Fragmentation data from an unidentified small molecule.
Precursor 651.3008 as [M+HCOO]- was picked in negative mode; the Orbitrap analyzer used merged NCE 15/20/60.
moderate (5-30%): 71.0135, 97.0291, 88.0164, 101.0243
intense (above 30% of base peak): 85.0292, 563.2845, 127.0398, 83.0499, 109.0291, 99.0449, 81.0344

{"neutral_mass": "606.3040", "formula": "C32H46O11", "class": "Steroids and steroid derivatives / Steroidal glycosides", "smiles": "COC1C(O)C(C)OC(OC2C=C3C(OC(C)=O)CC4(O)C(CCC5(C)C(C6=CC(=O)OC6)CCC54O)C3(C)CC2)C1O"}
